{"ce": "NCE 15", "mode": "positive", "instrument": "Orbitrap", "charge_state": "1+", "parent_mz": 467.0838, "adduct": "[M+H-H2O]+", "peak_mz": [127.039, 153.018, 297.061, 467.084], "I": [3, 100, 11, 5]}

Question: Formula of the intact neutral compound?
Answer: C20H20O14
Question: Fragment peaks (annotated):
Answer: 297.061 C13H13O8+, 153.018 C7H5O4+, 127.039 C6H7O3+
Question: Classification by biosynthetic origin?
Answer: Shikimates and Phenylpropanoids > Phenolic acids (C6-C1)
Question: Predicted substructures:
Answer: ester; phenol; alcohol; benzene ring
Question: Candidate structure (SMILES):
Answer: O=C(OCC1OC(O)C(O)(COC(=O)c2cc(O)c(O)c(O)c2)C1O)c1cc(O)c(O)c(O)c1
Question: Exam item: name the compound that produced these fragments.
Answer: Hamamelitannin
Question: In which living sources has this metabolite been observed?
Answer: Hamamelis virginiana, Castanea crenata
